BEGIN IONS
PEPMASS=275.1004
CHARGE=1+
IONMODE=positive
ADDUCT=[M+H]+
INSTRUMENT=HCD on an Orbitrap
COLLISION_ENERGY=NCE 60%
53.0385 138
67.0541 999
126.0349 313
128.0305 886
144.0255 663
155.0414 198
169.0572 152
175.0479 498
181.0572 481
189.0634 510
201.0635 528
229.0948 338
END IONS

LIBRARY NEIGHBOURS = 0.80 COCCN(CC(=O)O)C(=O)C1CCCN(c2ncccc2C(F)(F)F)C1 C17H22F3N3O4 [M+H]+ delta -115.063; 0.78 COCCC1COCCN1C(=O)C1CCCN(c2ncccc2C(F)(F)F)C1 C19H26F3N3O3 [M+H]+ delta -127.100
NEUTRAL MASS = 274.0929
CANDIDATE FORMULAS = C12H13F3N2O2 (+0.8 ppm), C13H17F2O2P (-1.1 ppm), C7H14ClF3N6 (+3.9 ppm), C8H15N6O3P (-4.4 ppm); 15 CHNOPSFCl formulas within 5 ppm
FORMULA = C12H13F3N2O2
PRECURSOR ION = C12H14F3N2O2+
FRAGMENTS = 229.0948 C11H12F3N2+; 201.0635 C9H8F3N2+; 189.0634 C8H8F3N2+; 181.0572 C9H7F2N2+; 175.0479 C7H6F3N2+; 155.0414 C7H5F2N2+; 128.0305 C6H4F2N+; 67.0541 C5H7+
SMILES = O=C(O)C1CCCN(c2ncccc2C(F)(F)F)C1
